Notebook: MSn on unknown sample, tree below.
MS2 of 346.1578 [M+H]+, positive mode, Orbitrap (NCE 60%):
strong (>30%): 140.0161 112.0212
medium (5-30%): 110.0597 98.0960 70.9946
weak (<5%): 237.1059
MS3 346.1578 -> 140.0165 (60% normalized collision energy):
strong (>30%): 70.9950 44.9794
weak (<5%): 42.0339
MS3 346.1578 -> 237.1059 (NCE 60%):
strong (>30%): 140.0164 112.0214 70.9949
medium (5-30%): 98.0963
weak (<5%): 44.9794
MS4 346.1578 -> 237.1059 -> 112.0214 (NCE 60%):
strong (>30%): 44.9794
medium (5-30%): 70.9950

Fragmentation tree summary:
C18H24N3O2S+ -(C12H18N2O)-> C6H6NOS+
C18H24N3O2S+ -(C6H7NO)-> C12H17N2OS+ -(C7H11NO)-> C5H6NS+
FORMULA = C18H23N3O2S
SMILES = c1(OCC2CCN(C(=O)c3sc(C)nc3C)CC2)ncccc1C
NAME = 2-{[1-(2,4-dimethyl-1,3-thiazole-5-carbonyl)piperidin-4-yl]methoxy}-3-methylpyridine
